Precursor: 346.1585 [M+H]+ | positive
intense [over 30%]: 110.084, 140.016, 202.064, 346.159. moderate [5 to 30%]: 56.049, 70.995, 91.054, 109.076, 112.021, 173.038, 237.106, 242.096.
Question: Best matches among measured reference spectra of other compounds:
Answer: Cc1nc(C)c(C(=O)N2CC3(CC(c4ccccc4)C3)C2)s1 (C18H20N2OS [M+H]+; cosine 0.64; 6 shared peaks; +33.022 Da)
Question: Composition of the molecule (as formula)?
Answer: C18H23N3O2S
Question: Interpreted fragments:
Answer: 202.064 C7H12N3O2S+, 173.038 C6H9N2O2S+, 140.016 C6H6NOS+, 112.021 C5H6NS+, 110.084 C6H10N2+
Question: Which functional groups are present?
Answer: sulfonamide; benzene ring; pyrazole
Question: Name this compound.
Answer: 6-phenyl-2-[(1,3,5-trimethyl-1H-pyrazol-4-yl)sulfonyl]-2-azaspiro[3.3]heptane
Question: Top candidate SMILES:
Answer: C1(c2ccccc2)CC2(C1)CN(S(=O)(=O)c1c(C)nn(C)c1C)C2
Question: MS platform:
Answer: Orbitrap ID-X, MSn scans merged into one pseudo-MS2
Question: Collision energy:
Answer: merged NCE 15/20/40/45/60
